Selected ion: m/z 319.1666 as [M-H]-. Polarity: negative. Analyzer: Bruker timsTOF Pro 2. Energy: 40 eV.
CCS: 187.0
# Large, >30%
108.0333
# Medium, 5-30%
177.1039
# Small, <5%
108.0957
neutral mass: 320.1736
precursor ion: C17H23N2O4-
fragments: 177.1039 C10H13N2O-, 108.0333 C5H4N2O-
formula: C17H24N2O4
rdbe: 7
groups: amide; alcohol; pyridine
smiles: O=C(Nc1ccc(OC2CCCC2)nc1)C1(CO)CCOCC1
